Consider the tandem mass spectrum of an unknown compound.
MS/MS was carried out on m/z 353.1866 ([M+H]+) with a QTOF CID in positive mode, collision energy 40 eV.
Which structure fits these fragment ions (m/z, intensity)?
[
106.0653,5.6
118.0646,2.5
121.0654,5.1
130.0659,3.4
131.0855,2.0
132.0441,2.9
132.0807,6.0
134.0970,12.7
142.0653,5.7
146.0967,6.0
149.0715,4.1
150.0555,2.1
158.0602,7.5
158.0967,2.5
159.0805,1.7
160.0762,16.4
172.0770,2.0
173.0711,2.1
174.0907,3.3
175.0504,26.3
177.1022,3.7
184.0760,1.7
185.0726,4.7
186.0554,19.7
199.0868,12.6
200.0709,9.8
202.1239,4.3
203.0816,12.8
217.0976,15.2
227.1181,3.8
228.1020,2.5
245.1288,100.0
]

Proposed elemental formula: C21H24N2O3
Functional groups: amide; benzene ring
Candidate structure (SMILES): Cc1ccc(OCCCC(=O)N2CCCc3c(C(N)=O)cccc32)cc1
